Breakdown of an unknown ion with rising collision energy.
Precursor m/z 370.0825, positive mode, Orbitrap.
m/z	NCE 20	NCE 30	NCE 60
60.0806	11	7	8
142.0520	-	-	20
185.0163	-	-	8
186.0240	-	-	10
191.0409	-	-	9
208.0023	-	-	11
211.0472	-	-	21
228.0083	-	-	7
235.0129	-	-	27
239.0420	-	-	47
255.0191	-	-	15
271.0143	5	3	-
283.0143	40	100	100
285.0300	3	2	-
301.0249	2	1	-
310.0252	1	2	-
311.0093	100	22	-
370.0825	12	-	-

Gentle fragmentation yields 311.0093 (C13H6F3N2O2S+) as the main ion, while stronger fragmentation makes 283.0143 (C12H6F3N2OS+) the main ion.
- Give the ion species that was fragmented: [M+H]+
- Top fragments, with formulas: 311.0093 C13H6F3N2O2S+, 283.0143 C12H6F3N2OS+, 235.0129 C11H5F2N2S+, 211.0472 C10H6F3N2+, 142.0520 C9H6N2+, 60.0806 C3H10N+
- Molecular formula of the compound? C16H14F3N3O2S
- What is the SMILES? c1(SCC(=O)NCCC)nc(-c2ccco2)cc(C(F)(F)F)c1C#N
